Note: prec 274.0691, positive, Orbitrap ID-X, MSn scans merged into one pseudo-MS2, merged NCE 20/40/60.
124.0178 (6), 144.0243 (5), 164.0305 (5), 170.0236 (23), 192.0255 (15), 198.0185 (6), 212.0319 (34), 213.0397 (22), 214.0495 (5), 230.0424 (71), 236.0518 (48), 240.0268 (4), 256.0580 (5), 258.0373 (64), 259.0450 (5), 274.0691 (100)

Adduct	[M+H]+
Candidate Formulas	C12H10F3NO3 (+2.0 ppm), C18H11NS (+2.2 ppm), C7H14ClF2N5S (-3.0 ppm); 17 CHNOPSFCl formulas within 5 ppm
Formula	C12H10F3NO3
Smiles	c1c(OC)c(OC)cc2[nH]c(=O)cc(C(F)(F)F)c12
Name	6,7-Dimethoxy-4-(trifluoromethyl)quinolin-2(1H)-one
